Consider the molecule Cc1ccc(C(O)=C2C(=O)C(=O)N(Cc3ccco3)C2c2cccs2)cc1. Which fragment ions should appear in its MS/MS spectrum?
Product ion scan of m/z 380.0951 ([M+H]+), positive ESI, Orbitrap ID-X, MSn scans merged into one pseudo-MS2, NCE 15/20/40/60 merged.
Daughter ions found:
296.0923 4
283.0429 6
255.0480 44
119.0490 100
109.0647 12
91.0541 42
81.0332 26
65.0384 25
